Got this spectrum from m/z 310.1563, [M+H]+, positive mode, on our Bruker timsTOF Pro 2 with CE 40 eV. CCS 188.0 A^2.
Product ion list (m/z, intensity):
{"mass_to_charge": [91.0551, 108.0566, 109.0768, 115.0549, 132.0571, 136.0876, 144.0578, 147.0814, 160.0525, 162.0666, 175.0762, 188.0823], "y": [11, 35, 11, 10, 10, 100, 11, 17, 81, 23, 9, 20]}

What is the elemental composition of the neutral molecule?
C18H19N3O2
Can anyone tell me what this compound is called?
N-(2-cyclopropylpyrimidin-5-yl)-2-(3-methoxyphenyl)cyclopropane-1-carboxamide
Candidate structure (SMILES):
COc1cccc(C2CC2C(=O)Nc2cnc(C3CC3)nc2)c1
